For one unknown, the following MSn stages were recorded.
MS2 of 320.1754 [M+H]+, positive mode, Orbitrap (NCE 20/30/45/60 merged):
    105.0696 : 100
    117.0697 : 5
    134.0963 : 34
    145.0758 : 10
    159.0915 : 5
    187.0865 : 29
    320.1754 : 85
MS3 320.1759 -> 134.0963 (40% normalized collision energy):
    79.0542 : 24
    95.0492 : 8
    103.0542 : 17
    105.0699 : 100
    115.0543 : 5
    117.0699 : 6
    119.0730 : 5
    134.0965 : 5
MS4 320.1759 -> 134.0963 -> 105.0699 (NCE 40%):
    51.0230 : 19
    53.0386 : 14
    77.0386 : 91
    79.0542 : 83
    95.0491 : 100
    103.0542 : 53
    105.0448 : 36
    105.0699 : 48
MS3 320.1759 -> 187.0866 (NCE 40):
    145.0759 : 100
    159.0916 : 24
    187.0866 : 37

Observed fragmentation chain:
C20H22N3O+ -(C11H10N2O)-> C9H12N+ -(CH3N)-> C8H9+
C20H22N3O+ -(C9H11N)-> C11H11N2O+
Q: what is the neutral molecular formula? C20H21N3O
Putative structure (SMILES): Cn1c(C2CC(=O)N(CCc3ccccc3)C2)nc2ccccc21
